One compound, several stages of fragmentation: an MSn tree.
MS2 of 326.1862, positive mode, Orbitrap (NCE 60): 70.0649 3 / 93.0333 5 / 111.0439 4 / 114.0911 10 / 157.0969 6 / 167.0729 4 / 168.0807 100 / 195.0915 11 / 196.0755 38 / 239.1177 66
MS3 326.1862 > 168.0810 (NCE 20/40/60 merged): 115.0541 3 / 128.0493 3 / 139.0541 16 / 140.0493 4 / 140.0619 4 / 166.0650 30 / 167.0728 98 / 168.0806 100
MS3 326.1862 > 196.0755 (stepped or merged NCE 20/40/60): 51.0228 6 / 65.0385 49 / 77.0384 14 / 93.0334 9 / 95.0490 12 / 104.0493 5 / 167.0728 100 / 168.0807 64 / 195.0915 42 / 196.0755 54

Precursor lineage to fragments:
C19H24N3O2+ -(C7H14N2O2)-> C12H10N+
C19H24N3O2+ -(C6H14N2O)-> C13H10NO+
Adduct	[M+H]+
Formula	C19H23N3O2
Smiles	O=C(NCCN1CCOCC1)N(c1ccccc1)c1ccccc1
